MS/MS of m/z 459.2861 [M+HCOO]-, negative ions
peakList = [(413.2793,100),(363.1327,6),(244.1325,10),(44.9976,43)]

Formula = C25H38N2O3
Fragments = 413.2793 C25H37N2O3-
Neutral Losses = CH2O2 (formic acid from the adduct) to 413.2793
Class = Organic acids and derivatives > Carboxylic acids and derivatives
Groups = amide; benzene ring
Smiles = CC(C)C1CCC(C(=O)NC(Cc2ccccc2)C(=O)NCC2CCOCC2)CC1
Instrument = Orbitrap ID-X
Collision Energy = NCE 15
